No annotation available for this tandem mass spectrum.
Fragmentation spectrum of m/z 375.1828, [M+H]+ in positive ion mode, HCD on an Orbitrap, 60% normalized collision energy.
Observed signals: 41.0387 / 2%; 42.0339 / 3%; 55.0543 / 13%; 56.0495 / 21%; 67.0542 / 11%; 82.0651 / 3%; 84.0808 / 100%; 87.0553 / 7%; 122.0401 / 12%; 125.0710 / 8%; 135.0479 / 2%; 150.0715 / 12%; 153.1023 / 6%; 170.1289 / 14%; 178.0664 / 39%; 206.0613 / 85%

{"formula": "C19H23FN4O3", "smiles": "O=C(C1CCN(c2ccc(F)cc2)C1=O)N1CCC(N2CCNC2=O)CC1"}
